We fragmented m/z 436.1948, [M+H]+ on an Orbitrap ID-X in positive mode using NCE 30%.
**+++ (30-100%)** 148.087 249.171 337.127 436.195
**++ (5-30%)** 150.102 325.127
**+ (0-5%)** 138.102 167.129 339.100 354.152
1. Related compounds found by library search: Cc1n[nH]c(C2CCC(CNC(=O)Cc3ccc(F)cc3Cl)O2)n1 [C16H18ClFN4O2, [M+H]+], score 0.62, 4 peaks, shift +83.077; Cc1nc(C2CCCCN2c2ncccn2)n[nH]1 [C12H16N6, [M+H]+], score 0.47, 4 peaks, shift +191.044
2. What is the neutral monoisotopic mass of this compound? 435.1882
3. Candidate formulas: C21H24F3N5O2 (-1.6 ppm), C21H30ClN5OS (+3.6 ppm), C18H34ClN5OS2 (-4.2 ppm), C20H32Cl2FN3O2 (+4.5 ppm), C14H31ClFN5O7 (-4.8 ppm); 72 CHNOPSFCl formulas within 5 ppm
4. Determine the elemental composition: C21H24F3N5O2
5. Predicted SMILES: FC(F)(F)c1ccc(NC(=O)N2CCc3nc(CNC(=O)C4CCC4)n(C)c3C2)cc1
